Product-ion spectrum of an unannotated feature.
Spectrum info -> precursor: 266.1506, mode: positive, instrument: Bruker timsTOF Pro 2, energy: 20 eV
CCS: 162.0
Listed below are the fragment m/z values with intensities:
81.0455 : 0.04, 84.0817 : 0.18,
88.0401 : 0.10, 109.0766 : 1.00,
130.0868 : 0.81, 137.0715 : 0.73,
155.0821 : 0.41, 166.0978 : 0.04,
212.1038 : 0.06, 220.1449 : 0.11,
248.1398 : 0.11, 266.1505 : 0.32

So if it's [M+H]+, the molecule itself is 266.1506 - 1.0073 = 265.1433 Da.
Filtering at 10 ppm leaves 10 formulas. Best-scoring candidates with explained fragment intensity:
C10H20FN3O4 -1.7 ppm, 30%
C13H19N3O3 +2.6 ppm, 100%
C11H21F2N3S +3.4 ppm, 36%
C7H20N7O2P +6.5 ppm, 80%
C11H16FN7 -6.8 ppm, 37%
Selected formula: C13H19N3O3 (error +2.6 ppm, RDBE 6).
Fragment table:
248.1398 C13H18N3O2+, loss of water (H2O)
220.1449 C12H18N3O+, loss of formic acid (or H2O + CO) (CH2O2)
137.0715 C7H9N2O+, loss of C6H11NO2
130.0868 C6H12NO2+, loss of C7H8N2O
109.0766 C6H9N2+, loss of C7H11NO3
88.0401 C3H6NO2+, loss of C10H14N2O
84.0817 C5H10N+, loss of C8H10N2O3
Substructure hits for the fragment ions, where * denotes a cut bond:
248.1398 *C(=O)CN(C(=O)Cc1ccn(CC)n1)C1CCC1
220.1449 *CN(C(=O)Cc1ccn(CC)n1)C1CCC1
137.0715 *C(=O)Cc1ccn(CC)n1
130.0868 *N(CC(=O)O)C1CCC1
Identified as C(C(=O)O)N(C(=O)Cc1ccn(CC)n1)C1CCC1 (molecular formula C13H19N3O3).
